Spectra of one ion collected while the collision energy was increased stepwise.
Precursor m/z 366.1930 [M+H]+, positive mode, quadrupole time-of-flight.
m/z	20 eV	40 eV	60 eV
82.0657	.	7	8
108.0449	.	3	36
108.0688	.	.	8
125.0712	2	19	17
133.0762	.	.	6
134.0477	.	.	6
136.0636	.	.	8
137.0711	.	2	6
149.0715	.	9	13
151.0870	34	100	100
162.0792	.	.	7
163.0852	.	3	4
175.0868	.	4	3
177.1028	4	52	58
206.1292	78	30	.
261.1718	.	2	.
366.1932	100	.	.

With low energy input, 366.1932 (C20H24N5O2+) is the prominent product ion; with high energy input, 151.0870 (C8H11N2O+) is.
Fragments	206.1292 C11H16N3O+; 177.1028 C10H13N2O+; 151.0870 C8H11N2O+; 149.0715 C8H9N2O+; 125.0712 C6H9N2O+; 108.0449 C6H6NO+
Formula	C20H23N5O2
Smiles	c12ccccc1c(=O)n(C)c(CN1CCN(c3cc(OC)ccn3)CC1)n2
